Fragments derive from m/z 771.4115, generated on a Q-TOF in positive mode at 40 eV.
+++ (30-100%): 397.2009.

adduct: [2M+Na]+
neutral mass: 374.2107
formula: C23H26N4O
fragments: 397.2009 C23H26N4NaO+
